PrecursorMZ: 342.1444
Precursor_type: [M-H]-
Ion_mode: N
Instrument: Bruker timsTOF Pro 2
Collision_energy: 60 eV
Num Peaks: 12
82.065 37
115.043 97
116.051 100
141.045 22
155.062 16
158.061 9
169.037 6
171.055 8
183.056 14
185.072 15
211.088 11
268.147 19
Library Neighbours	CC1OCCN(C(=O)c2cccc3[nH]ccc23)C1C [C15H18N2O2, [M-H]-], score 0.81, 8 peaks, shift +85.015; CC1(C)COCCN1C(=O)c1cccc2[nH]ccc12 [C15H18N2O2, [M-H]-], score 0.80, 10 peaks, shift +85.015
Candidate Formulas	C18H21N3O4 (-4.5 ppm), C11H21ClF3N7 (+5.2 ppm), C18H27ClFNS (-5.8 ppm); 52 CHNOPSFCl formulas within 10 ppm
Formula	C18H21N3O4
Fragments	211.088 C13H11N2O-, 185.072 C11H9N2O-, 183.056 C11H7N2O-, 155.062 C10H7N2-, 141.045 C9H5N2-, 116.051 C8H6N-, 115.043 C8H5N-, 82.065 C5H8N-
Groups	carboxylic acid, amide, tertiary amine, nitrile, benzene ring, piperazine
Smiles	N1(C2(C(=O)O)CCOC2)CCN(C(=O)c2cccc(CC#N)c2)CC1
